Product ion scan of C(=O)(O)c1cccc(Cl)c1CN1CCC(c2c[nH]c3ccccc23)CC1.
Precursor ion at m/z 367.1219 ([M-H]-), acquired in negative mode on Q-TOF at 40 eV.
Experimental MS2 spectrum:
323.1320  100, 259.1236  13, 211.1253  6, 197.1085  13, 168.0802  4
167.0599  2, 142.0661  38
